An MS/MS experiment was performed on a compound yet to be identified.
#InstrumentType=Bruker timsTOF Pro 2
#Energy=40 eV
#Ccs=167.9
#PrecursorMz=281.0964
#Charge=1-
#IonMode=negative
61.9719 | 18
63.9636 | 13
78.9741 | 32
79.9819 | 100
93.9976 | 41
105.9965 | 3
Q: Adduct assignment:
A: [M-H]-
Q: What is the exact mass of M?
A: 282.1038
Q: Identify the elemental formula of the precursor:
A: C13H17N2O3S-
Q: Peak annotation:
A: 105.9965 C2H4NO2S-; 93.9976 CH4NO2S-; 79.9819 H2NO2S-; 78.9741 HNO2S-; 63.9636 O2S-; 61.9719 NOS-
Q: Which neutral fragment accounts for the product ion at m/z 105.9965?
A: C11H13NO
Q: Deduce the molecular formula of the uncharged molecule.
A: C13H18N2O3S
Q: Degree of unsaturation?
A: 6
Q: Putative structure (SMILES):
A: Cc1cccc(C2(C(=O)NCCS(N)(=O)=O)CC2)c1
Q: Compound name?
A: 1-(3-methylphenyl)-N-(2-sulfamoylethyl)cyclopropane-1-carboxamide
